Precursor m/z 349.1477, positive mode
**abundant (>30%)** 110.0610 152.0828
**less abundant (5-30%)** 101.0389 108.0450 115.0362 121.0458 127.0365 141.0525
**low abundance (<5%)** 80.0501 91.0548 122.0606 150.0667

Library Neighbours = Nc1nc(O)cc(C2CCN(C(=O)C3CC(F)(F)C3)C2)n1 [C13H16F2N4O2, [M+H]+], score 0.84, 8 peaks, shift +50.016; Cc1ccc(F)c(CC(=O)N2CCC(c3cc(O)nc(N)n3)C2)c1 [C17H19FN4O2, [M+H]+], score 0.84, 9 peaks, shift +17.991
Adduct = [M+H]+
Formula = C17H18F2N4O2
Smiles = Nc1nc(O)cc(C2CCN(C(=O)CCc3cccc(F)c3F)C2)n1
Instrument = Bruker timsTOF Pro 2
Collision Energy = 60 eV
Ccs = 167.4
